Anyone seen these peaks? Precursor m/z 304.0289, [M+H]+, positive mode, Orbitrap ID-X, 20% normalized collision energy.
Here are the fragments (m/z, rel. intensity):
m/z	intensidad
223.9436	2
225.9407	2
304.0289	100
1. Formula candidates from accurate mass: C16H11Cl2NO (-0.5 ppm), C9H12F3NO3S2 (+1.8 ppm), C12H3F2N5O3 (+4.1 ppm), C12H3F6N3 (-4.9 ppm); 29 CHNOPSFCl formulas within 5 ppm
2. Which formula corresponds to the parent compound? C16H11Cl2NO
